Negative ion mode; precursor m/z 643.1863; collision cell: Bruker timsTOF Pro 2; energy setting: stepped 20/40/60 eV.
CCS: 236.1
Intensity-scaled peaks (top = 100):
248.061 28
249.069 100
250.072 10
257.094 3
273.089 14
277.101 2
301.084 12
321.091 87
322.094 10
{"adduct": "[2M-H]-", "formula": "C15H15FN2O5", "precursor_ion": "C30H29F2N4O10-", "rdbe": "9", "groups": "carboxylic acid, amide, benzene ring, aryl fluoride", "name": "2-[4-(2,4-dimethyl-1,3-oxazole-5-amido)-2-fluorophenoxy]propanoic acid", "smiles": "Cc1nc(C)c(C(=O)Nc2ccc(OC(C)C(=O)O)c(F)c2)o1"}
